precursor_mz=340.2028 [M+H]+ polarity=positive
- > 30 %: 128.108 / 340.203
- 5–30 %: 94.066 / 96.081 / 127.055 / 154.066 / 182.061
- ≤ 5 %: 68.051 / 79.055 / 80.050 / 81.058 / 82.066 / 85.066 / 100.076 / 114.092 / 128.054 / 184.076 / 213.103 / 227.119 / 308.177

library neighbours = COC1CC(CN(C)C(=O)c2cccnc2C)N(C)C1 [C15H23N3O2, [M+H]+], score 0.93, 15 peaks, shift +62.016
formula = C20H25N3O2
neutral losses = CH4O (methanol) to 308.177
name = N-{[(2S,4S)-4-methoxy-1-methylpyrrolidin-2-yl]methyl}-N-methyl-5-phenylpyridine-3-carboxamide
smiles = COC1CC(CN(C)C(=O)c2cncc(-c3ccccc3)c2)N(C)C1
instrument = Bruker timsTOF Pro 2
collision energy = stepped 20/40/60 eV
ccs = 186.8
